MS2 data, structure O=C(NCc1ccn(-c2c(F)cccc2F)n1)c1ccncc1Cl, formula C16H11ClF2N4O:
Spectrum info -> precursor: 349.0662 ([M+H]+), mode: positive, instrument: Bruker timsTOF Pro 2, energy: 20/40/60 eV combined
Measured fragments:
m/z,I,Ion
91.055,8,
114.011,11,C5H5ClN+
140.031,17,
153.039,17,
166.047,7,
173.051,5,C10H6FN2+
193.058,100,C10H7F2N2+
349.067,27,C16H12ClF2N4O+
